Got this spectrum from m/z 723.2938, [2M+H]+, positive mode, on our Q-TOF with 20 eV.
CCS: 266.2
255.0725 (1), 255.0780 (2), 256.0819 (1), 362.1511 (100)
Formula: C21H19N3O3
Fragments: 362.1511 C21H20N3O3+
Name: N-[4-(benzylcarbamoyl)phenyl]-4-methyl-6-oxo-1,6-dihydropyridine-3-carboxamide
Smiles: Cc1cc(=O)[nH]cc1C(=O)Nc1ccc(C(=O)NCc2ccccc2)cc1
